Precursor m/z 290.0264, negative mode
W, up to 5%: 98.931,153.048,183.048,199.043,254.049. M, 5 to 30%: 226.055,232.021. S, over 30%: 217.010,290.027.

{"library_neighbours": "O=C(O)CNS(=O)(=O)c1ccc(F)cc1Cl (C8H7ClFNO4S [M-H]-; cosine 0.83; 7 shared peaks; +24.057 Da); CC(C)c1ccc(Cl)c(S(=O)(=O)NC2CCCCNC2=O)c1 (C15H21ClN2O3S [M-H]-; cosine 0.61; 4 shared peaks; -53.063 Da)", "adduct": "[M-H]-", "formula": "C11H14ClNO4S", "fragments": "232.021 C9H11ClNO2S-; 226.055 C10H12NO3S-; 217.010 C9H10ClO2S-", "smiles": "CCCc1ccc(Cl)c(S(=O)(=O)NCC(=O)O)c1", "instrument": "Bruker timsTOF Pro 2", "collision_energy": "20 eV", "ccs": "160.4"}
